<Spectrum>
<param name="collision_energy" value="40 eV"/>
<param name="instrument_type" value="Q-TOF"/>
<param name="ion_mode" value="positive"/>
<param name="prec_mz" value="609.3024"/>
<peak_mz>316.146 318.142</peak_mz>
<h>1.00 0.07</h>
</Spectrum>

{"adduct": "[2M+Na]+", "formula": "C15H23N3OS", "precursor_ion": "C30H46N6NaO2S2+"}
